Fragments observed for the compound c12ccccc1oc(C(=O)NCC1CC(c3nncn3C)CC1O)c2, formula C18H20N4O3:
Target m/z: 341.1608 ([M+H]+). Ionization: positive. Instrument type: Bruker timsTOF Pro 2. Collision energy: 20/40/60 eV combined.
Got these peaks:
{"mass_to_charge": [77.0391,79.0547,84.0561,89.0390,145.0293,146.0718,147.0796,162.1032,205.1091,305.1401,323.1510,341.1617], "I": [4,6,6,11,50,8,12,58,5,5,58,100], "assignment": ["C6H5+","C6H7+","C3H6N3+","C7H5+","C9H5O2+","C8H8N3+","","C9H12N3+","C10H13N4O+","C18H17N4O+","C18H19N4O2+","C18H21N4O3+"]}
